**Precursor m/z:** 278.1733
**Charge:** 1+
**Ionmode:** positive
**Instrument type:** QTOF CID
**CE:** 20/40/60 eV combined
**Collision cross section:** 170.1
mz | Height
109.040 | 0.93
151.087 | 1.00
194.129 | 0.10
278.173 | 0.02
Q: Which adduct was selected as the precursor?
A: [M+H]+
Q: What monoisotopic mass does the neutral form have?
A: 277.1651
Q: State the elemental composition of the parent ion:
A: C12H20N7O+
Q: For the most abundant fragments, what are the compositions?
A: 194.129 C10H16N3O+, 151.087 C8H11N2O+, 109.040 C5H5N2O+
Q: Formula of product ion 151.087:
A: C8H11N2O+
Q: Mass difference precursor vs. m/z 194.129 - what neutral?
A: C2H4N4
Q: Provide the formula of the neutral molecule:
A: C12H19N7O
Q: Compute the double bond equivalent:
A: 7
Q: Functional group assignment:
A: amide, pyrazole
Q: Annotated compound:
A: 5-methyl-N-[1-(1-methyl-1H-1,2,3,4-tetrazol-5-yl)ethyl]-1-(propan-2-yl)-1H-pyrazole-3-carboxamide
Q: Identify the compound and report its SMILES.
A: Cc1cc(C(=O)NC(C)c2nnnn2C)nn1C(C)C
